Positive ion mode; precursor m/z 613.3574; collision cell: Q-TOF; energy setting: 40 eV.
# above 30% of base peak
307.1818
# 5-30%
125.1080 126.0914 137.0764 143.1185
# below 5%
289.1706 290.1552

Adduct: [2M+H]+
Formula: C17H23FN2O2
Precursor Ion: C34H47F2N4O4+
Fragments: 307.1818 C17H24FN2O2+; 143.1185 C7H15N2O+; 137.0764 C9H10F+; 126.0914 C7H12NO+; 125.1080 C7H13N2+
Smiles: CC(C)(C(=O)NC1CCC(=O)NC1(C)C)c1cccc(F)c1
Name: N-(2,2-dimethyl-6-oxopiperidin-3-yl)-2-(3-fluorophenyl)-2-methylpropanamide
